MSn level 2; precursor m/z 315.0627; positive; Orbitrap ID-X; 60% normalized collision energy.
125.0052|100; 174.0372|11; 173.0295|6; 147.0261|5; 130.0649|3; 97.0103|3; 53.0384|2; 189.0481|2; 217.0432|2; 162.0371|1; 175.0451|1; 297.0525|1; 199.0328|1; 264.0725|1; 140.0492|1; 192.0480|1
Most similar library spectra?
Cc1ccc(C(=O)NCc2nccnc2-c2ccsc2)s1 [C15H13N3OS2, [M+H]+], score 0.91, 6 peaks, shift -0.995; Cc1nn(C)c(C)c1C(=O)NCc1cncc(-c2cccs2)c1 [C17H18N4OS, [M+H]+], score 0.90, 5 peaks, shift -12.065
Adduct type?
[M+H]+
What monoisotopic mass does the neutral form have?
314.0548
Formula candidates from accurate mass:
C14H15ClO6 (-0.9 ppm), C16H14N2OS2 (+2.1 ppm), C8H15F5N2OS2 (+2.6 ppm); 41 CHNOPSFCl formulas within 5 ppm
Elemental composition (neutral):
C16H14N2OS2
Peak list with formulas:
174.0372 C10H8NS+; 173.0295 C10H7NS+; 125.0052 C6H5OS+; 97.0103 C5H5S+
Canonical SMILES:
Cc1ccc(C(=O)NCc2cncc(-c3cccs3)c2)s1
